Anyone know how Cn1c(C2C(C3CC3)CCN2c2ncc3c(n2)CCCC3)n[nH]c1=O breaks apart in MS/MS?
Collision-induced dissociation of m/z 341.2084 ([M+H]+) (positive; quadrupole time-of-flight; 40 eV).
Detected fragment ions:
Big peaks (>30%) | 242.1658 [C15H20N3+], 162.1028 [C9H12N3+]
Mid-size peaks (5-30%) | 150.1028 [C8H12N3+], 201.1265
Small peaks (<5%) | 200.1190 [C12H14N3+], 214.1342 [C13H16N3+]
